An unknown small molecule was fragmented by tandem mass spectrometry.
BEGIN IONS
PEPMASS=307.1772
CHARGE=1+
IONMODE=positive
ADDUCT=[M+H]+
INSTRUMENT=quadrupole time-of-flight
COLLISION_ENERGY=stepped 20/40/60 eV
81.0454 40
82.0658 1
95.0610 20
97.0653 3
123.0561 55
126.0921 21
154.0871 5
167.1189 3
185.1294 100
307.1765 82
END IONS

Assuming [M+H]+, subtracting the adduct gives 307.1772 - 1.0073 = 306.1699 Da for the neutral.
Only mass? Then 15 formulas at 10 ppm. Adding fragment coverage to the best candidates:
C12H23FN4O4 -1.3 ppm, 78%
C15H22N4O3 +2.4 ppm, 100%
C9H23N8O2P +5.8 ppm, 100%
C10H20F2N8O -9.4 ppm, 100%
Parsimony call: C15H22N4O3 (+2.4 ppm, RDBE 7) beats C9H23N8O2P, which covers the fragments equally but needs more heteroatom kinds.
My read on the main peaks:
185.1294 C9H17N2O2+, loss of C6H6N2O
154.0871 C8H12NO2+, loss of C7H11N3O
126.0921 C7H12NO+, loss of C8H11N3O2
123.0561 C6H7N2O+, loss of C9H16N2O2
95.0610 C5H7N2+, loss of C10H16N2O3
81.0454 C4H5N2+, loss of C11H18N2O3
Rough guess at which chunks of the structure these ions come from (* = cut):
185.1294 *N1CC2COCCC2(C(=O)NC)C1
126.0921 *N1CC2COCCC2(*)C1
123.0561 *C(=O)CCc1c[nH]cn1
95.0610 *CCc1c[nH]cn1
Formula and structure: C15H22N4O3; CNC(=O)C12CCOCC1CN(C(=O)CCc1c[nH]cn1)C2
